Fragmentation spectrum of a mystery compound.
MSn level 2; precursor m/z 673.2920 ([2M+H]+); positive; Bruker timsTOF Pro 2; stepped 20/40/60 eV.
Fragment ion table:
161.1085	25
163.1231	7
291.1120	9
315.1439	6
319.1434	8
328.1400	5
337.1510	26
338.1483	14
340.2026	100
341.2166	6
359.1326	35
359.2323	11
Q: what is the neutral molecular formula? C15H20N4O5
Write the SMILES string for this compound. O=C(Cn1cc(NC(=O)C2(C(=O)O)CCC2)cn1)N1CCOCC1
